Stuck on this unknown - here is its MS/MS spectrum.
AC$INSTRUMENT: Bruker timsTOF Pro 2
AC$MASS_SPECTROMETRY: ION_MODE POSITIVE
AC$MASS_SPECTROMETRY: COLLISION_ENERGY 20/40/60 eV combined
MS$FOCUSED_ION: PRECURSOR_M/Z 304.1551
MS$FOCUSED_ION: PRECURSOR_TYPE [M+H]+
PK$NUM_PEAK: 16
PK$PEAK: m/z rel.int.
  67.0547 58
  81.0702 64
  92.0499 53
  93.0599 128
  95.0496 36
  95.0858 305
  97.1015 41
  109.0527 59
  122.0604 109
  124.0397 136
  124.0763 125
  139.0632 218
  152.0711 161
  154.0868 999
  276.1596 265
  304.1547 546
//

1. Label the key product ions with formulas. 276.1596 C16H22NO3+, 154.0868 C8H12NO2+, 95.0858 C7H11+
2. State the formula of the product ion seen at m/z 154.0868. C8H12NO2+
3. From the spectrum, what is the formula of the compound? C17H21NO4
4. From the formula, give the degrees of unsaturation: 8
5. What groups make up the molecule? imide; methoxy; benzene ring
6. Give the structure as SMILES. c1(N2C(=O)CC3(CCCCC3)C2=O)ccc(OC)cc1OC
7. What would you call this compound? 2-(2,4-dimethoxyphenyl)-2-azaspiro[4.5]decane-1,3-dione
